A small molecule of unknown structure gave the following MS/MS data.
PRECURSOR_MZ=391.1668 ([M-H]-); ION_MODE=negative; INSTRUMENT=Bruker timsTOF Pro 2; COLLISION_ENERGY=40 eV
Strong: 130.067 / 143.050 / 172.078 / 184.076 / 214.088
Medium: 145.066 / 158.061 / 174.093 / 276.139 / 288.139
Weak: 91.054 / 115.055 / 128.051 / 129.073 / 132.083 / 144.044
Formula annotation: C23H24N2O4
Which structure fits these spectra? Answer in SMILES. C1Cc2ccccc2C(CC(=O)N2CCc3c(cccc3C(=O)O)C2)N1C(C)=O
Name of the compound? 2-[2-(2-acetyl-1,2,3,4-tetrahydroisoquinolin-1-yl)acetyl]-1,2,3,4-tetrahydroisoquinoline-5-carboxylic acid
